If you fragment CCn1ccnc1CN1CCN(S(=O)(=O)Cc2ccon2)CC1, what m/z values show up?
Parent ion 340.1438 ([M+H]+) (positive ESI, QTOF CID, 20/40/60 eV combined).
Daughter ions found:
ms2 = [(81.045,211,"C4H5N2+"),(97.076,27,"C5H9N2+"),(98.084,30,"C5H10N2+"),(109.076,1000,"C6H9N2+"),(244.075,112,"C9H14N3O3S+"),(340.144,337,"C14H22N5O3S+")]
Collision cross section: 174.0
